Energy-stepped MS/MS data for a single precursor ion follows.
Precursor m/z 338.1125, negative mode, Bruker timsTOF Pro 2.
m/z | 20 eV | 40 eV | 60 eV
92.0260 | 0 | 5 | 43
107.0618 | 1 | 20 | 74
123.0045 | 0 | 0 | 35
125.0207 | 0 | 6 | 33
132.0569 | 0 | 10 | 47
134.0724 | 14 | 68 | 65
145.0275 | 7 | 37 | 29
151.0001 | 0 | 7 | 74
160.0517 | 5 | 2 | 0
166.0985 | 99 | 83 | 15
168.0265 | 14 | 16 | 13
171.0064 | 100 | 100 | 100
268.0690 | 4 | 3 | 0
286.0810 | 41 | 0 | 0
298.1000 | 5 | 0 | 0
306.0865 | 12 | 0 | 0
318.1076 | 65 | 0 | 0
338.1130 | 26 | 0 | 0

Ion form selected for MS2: [M-H]-
Assigned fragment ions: 318.1076 C16H14F2N3O2-; 306.0865 C15H11F3N3O-; 171.0064 C8H2F3O-; 168.0265 C8H4F2NO-; 166.0985 C8H12N3O-; 151.0001 C8HF2O-; 145.0275 C7H4F3-; 134.0724 C7H8N3-
State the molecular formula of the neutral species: C16H16F3N3O2
What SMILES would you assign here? COC1CC(c2ncc[nH]2)N(C(=O)Cc2cc(F)c(F)cc2F)C1
What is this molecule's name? 1-[(2S,4R)-2-(1H-imidazol-2-yl)-4-methoxypyrrolidin-1-yl]-2-(2,4,5-trifluorophenyl)ethan-1-one
